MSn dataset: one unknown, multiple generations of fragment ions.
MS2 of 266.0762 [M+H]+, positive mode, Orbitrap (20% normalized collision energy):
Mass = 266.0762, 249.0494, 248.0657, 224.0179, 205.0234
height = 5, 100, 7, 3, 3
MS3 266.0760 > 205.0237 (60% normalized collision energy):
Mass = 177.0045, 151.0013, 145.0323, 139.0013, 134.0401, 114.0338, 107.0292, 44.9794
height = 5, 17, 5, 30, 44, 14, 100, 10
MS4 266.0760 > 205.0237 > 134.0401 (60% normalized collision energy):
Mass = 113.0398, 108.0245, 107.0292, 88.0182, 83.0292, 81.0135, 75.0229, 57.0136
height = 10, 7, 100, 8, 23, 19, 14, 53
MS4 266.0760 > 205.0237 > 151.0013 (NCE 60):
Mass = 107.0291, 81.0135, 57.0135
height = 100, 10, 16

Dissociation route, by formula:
C12H13FN3OS+ -(C2H7NO)-> C10H6FN2S+ -(C2H2N2)-> C8H4FS+
Question: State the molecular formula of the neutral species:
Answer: C12H12FN3OS
Question: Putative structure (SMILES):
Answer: NCCNC(=O)c1ncsc1-c1cccc(F)c1
